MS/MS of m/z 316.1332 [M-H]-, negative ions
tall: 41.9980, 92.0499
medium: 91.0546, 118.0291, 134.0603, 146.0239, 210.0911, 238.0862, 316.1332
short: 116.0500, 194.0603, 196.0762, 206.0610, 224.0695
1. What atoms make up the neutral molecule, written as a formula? C21H19NO2
2. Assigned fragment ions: 118.0291 C7H4NO-, 92.0499 C6H6N-, 41.9980 CNO-
3. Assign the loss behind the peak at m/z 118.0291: C14H14O
4. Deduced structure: Cc1ccc(C(=O)Nc2cccc(C(O)c3ccccc3)c2)cc1
5. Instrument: Orbitrap ID-X
6. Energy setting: NCE 60%
